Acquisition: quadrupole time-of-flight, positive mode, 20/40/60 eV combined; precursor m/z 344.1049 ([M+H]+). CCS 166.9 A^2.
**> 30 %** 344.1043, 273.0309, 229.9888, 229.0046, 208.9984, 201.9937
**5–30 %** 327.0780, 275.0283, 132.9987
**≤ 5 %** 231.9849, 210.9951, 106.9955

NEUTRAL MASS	343.0966
PRECURSOR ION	C15H17F3N3OS+
FORMULA	C15H16F3N3OS
RDBE	8
SMILES	CC1(C)CN(C(=O)c2cccc3sc(C(F)(F)F)nc23)CCN1
NAME	4-(3,3-dimethylpiperazine-1-carbonyl)-2-(trifluoromethyl)-1,3-benzothiazole
